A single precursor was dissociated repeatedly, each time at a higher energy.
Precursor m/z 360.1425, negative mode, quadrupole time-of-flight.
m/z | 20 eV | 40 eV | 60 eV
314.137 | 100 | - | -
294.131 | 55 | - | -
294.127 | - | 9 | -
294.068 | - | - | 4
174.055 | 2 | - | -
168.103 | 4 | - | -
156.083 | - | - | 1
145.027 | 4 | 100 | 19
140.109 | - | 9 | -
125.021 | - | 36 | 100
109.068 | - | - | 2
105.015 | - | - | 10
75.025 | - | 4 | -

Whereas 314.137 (C16H19F3NO2-) is the most intense fragment under gentle conditions, 125.021 (C7H3F2-) prevails under harsh ones.
{"adduct": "[M+HCOO]-", "fragments": "314.137 C16H19F3NO2-, 294.131 C16H18F2NO2-, 145.027 C7H4F3-, 125.021 C7H3F2-, 105.015 C7H2F-", "formula": "C16H20F3NO2", "smiles": "O=C(NCC1CCCC(CO)C1)c1cccc(C(F)F)c1F"}
